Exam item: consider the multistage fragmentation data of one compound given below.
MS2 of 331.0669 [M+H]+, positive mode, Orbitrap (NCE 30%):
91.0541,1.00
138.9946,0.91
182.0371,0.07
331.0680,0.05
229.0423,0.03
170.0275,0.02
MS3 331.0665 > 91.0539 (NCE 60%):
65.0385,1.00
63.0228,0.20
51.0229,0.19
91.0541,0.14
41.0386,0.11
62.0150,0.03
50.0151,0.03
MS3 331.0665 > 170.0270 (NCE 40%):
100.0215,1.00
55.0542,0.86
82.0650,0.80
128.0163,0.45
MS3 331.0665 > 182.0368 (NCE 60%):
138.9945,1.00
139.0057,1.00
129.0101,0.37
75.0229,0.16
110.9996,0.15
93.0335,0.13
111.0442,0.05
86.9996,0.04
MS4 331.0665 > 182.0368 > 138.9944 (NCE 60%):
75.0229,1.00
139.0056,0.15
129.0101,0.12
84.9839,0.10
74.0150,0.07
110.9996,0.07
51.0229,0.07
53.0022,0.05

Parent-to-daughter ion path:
C17H16ClN2OS+ -(C10H9ClN2OS)-> C7H7+
C17H16ClN2OS+ -(C8H7NS)-> C9H9ClNO+ -(C2H5N)-> C7H4ClO+
1. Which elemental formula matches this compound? C17H15ClN2OS
2. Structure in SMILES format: O=C(c1ccccc1Cl)N1CCN=C1SCc1ccccc1
